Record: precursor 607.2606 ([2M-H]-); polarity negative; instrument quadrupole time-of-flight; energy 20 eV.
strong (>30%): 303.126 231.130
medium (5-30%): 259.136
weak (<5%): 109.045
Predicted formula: C15H17FN4O2
Which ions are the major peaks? 303.126 C15H16FN4O2-, 259.136 C14H16FN4-
Q: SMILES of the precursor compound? O=C(O)C(c1ccc(F)cc1)N1CCCC(n2ccnn2)C1
Known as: 2-(4-fluorophenyl)-2-[3-(1H-1,2,3-triazol-1-yl)piperidin-1-yl]acetic acid
